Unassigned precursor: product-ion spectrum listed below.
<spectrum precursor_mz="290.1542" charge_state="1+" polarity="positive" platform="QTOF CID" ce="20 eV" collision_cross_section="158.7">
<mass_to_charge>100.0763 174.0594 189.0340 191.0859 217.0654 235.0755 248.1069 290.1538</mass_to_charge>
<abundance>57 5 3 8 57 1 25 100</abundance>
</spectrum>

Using [M+H]+, the arithmetic 290.1542 - 1.0073 gives 289.1469 Da for M.
Accurate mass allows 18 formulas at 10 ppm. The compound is C12H23N3O3S (+3.2 ppm, 3 rings plus double bonds).
Product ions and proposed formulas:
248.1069 C9H18N3O3S+, loss of propene (C3H6)
217.0654 C8H13N2O3S+, loss of C4H11N
191.0859 C7H15N2O2S+, loss of C5H9NO
189.0340 C6H9N2O3S+, loss of C6H15N
174.0594 C7H12NO2S+, loss of C5H12N2O
100.0763 C5H10NO+, loss of C7H14N2O2S
Structure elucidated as CC(C)N(C)C(=O)N1CCC(N2CCCS2(=O)=O)C1; its formula is C12H23N3O3S.
